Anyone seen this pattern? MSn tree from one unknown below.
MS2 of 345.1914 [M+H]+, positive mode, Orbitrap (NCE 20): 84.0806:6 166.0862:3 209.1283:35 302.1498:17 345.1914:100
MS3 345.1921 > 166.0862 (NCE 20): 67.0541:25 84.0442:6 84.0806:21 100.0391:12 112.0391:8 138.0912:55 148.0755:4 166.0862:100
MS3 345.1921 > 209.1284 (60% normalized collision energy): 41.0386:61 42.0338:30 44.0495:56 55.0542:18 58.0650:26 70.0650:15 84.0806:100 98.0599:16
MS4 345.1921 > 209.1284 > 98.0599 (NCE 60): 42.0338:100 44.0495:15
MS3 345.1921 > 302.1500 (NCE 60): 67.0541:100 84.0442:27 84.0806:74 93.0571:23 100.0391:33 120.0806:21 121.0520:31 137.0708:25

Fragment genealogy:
C18H25N4O3+ -(C9H13N3O)-> C9H12NO2+
C18H25N4O3+ -(C7H8N2O)-> C11H17N2O2+ -(C6H9NO)-> C5H8NO+
C18H25N4O3+ -(C2H5N)-> C16H20N3O3+
formula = C18H24N4O3
smiles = C1CN(C(=O)C2CC(=O)N(C)C2)CC1COc1ccc(C2CC2)nn1
